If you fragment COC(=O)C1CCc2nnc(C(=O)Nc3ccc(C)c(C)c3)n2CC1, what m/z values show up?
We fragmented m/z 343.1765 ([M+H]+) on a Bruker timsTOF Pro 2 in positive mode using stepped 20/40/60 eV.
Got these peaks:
{77.0387, 5} {92.0501, 4} {108.0561, 6} {120.0561, 4} {136.0875, 44} {148.0760, 5}
{162.0669, 16} {164.0821, 8} {196.1086, 17} {343.1773, 100}
Collision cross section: 190.7
